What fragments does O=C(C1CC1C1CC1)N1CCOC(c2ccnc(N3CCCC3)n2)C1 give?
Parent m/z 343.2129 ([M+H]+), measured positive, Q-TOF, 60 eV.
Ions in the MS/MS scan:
- high [above 30% of base peak]: 79.0548 [C6H7+] / 81.0701 [C6H9+] / 108.0561 [C5H6N3+] / 150.0665 [C7H8N3O+] / 192.1138 [C10H14N3O+]
- mid [5-30%]: 77.0392 [C6H5+] / 111.0681 / 122.0715 [C6H8N3+] / 136.0512 [C6H6N3O+] / 138.0667 [C6H8N3O+] / 148.0871 [C8H10N3+] / 150.1030 [C8H12N3+] / 162.1029 [C9H12N3+] / 164.1185 [C9H14N3+] / 178.0980 [C9H12N3O+] / 190.0978 [C10H12N3O+]
Ion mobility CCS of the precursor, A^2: 187.5
